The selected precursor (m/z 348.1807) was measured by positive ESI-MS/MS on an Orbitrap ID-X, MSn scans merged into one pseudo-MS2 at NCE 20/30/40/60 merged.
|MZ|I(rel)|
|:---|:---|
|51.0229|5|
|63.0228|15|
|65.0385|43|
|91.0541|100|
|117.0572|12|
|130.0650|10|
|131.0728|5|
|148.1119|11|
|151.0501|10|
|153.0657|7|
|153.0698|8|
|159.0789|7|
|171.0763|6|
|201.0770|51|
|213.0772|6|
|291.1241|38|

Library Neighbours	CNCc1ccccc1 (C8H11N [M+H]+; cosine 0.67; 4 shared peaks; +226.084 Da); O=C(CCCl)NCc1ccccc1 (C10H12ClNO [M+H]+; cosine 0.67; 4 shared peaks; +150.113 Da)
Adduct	[M+H]+
Candidate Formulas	C10H27FN5O5P (+0.1 ppm), C19H25NO5 (+0.4 ppm), C12H22F5N5O (-3.0 ppm), C20H21N5O (-3.4 ppm); 22 CHNOPSFCl formulas within 5 ppm
Formula	C20H21N5O
Precursor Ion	C20H22N5O+
Smiles	C(NC(=O)N(Cc1ccccc1)C1CC1)c1ccnc(-n2cccn2)c1
